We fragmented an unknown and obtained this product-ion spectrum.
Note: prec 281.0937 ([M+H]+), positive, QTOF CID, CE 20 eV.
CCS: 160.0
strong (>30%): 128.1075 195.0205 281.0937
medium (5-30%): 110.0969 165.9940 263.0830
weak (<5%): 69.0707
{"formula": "C11H15F3N2OS", "groups": "alcohol, tertiary amine, thiazole, trifluoromethyl", "smiles": "CC(C)(O)C1CN(Cc2ncc(C(F)(F)F)s2)C1", "name": "2-(1-{[5-(trifluoromethyl)-1,3-thiazol-2-yl]methyl}azetidin-3-yl)propan-2-ol"}
